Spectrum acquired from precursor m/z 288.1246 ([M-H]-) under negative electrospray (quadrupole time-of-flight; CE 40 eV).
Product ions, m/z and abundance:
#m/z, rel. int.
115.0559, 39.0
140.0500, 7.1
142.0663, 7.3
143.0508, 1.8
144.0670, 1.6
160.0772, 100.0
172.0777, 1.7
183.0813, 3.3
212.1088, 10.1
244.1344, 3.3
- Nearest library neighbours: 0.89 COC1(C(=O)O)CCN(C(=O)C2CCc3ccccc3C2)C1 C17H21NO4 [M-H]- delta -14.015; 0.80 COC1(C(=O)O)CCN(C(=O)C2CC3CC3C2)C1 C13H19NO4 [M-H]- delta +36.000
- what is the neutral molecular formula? C16H19NO4
- MS2 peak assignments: 212.1088 C14H14NO-; 160.0772 C10H10NO-; 142.0663 C10H8N-; 140.0500 C10H6N-; 115.0559 C9H7-
- Functional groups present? carboxylic acid, amide, methoxy, benzene ring, pyrrolidine
- Annotation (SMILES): COC1(C(=O)O)CCN(C(=O)C2Cc3ccccc3C2)C1
